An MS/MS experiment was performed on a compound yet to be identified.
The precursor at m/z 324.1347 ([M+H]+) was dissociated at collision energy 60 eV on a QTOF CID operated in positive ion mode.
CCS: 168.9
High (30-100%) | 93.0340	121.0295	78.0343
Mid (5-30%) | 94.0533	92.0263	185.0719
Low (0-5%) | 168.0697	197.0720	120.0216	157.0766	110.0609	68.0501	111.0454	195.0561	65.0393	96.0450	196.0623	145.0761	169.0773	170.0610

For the [M+H]+ case the neutral comes to 324.1347 - 1.0073 = 323.1274 Da.
Neutral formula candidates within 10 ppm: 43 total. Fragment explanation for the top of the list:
C9H19FN7O3P +1.0 ppm, 100%
C18H17N3O3 +1.3 ppm, 100%
C11H14FN9O2 +6.1 ppm, 100%
Candidate C18H17N3O3 preferred (+1.3 ppm, RDBE 12); candidates such as C11H14FN9O2 achieve the same coverage only with more heteroatom kinds.
So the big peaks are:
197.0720 C12H9N2O+, loss of C6H9NO2
185.0719 C11H9N2O+, loss of C7H9NO2
168.0697 C11H8N2+, loss of C7H10NO3
121.0295 C7H5O2+, loss of C11H13N3O
94.0533 C5H6N2+, loss of C13H12NO3
93.0340 C6H5O+, loss of C12H13N3O2
78.0343 C5H4N+, loss of C13H14N2O3
Give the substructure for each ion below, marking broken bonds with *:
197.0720 *c1cccc(C(=O)Nc2ccccn2)c1
121.0295 *Oc1cccc(C(*)=O)c1
94.0533 *Nc1ccccn1
93.0340 *Oc1cccc(*)c1
Answer: C18H17N3O3, c1(C)onc(C)c1COc1cccc(C(=O)Nc2ccccn2)c1
